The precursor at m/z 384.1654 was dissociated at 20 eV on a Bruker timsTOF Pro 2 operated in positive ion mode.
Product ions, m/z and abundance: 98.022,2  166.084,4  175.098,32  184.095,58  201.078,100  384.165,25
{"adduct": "[M+H]+", "formula": "C17H20F3N5O2", "smiles": "C(=O)(Nc1ccc(-c2ncn(C)n2)cc1)NC(CC1CCCO1)C(F)(F)F"}
